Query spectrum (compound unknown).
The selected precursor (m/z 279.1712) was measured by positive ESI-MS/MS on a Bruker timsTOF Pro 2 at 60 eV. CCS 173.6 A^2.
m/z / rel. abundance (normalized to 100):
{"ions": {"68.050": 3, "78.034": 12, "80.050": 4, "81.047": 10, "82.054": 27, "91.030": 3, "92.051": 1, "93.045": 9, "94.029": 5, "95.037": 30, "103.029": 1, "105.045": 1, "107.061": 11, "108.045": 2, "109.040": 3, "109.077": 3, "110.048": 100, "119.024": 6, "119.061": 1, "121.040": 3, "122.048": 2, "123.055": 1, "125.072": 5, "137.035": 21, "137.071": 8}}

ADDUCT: [M+H]+
FORMULA: C15H22N2O3
SMILES: COc1ncccc1NC(=O)COC1CCC(C)CC1
NAME: N-(2-methoxypyridin-3-yl)-2-[(4-methylcyclohexyl)oxy]acetamide
